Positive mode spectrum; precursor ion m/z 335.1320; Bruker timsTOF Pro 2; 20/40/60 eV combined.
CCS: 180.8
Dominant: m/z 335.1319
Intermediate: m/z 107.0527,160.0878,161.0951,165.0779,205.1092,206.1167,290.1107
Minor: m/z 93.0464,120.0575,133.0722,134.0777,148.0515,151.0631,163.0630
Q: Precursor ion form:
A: [M+H]+
Q: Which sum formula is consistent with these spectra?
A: C16H16F2N4O2
Q: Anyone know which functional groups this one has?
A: amide, aniline nitrogen, benzene ring, piperidine, aryl fluoride
Q: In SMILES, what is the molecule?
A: NC(=O)c1cncc(N2CCC(Oc3ccc(F)cc3F)CC2)n1
